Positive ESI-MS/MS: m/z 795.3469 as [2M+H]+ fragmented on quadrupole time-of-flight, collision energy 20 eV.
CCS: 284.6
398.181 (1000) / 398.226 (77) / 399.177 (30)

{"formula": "C21H21F2N5O"}
